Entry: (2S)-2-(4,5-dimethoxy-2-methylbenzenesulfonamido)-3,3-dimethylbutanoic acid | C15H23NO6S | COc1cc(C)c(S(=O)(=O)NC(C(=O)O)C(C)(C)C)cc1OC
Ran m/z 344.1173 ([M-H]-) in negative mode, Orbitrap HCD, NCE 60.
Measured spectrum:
<productMz>63.9619 72.0086 79.9806 93.0343 121.0290 136.0399 136.0524 137.0230 151.0394 151.0632 151.0759 152.0475 200.0011 215.0239 215.0393 230.0483</productMz>
<RelativeIntensity>542 63 73 69 593 396 999 63 191 151 251 140 97 107 120 135</RelativeIntensity>
